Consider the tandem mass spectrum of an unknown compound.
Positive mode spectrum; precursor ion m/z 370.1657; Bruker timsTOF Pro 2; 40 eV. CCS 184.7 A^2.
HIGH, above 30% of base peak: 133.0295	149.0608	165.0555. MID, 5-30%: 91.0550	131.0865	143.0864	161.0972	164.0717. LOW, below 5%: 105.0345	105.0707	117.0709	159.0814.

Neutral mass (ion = [M+H]+): 370.1657 - 1.0073 = 369.1584 Da.
Q: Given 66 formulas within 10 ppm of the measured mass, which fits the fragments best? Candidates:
C14H23N7O3S +0.3 ppm, 100%
C18H24FNO6 -0.9 ppm, 100%
C21H23NO5 +2.2 ppm, 100%
C16H24ClN5O3 +4.5 ppm, 100%
C15H24N5O4P +5.0 ppm, 100%
Result: C21H23NO5 (+2.2 ppm, RDBE 11). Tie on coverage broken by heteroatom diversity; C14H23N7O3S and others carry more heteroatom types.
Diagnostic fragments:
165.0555 C9H9O3+, loss of C12H15NO2
164.0717 C9H10NO2+, loss of C12H14O3
161.0972 C11H13O+, loss of C10H11NO4
149.0608 C9H9O2+, loss of C12H15NO3
143.0864 C11H11+, loss of C10H13NO5
133.0295 C8H5O2+, loss of C13H19NO3
131.0865 C10H11+, loss of C11H13NO5
105.0707 C8H9+, loss of C13H15NO5
91.0550 C7H7+, loss of C14H17NO5; benzyl/tropylium
With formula C21H23NO5, the structure that explains the spectrum is COc1ccc(CNC(=O)C2(c3ccccc3)CCOCC2)cc1C(=O)O.
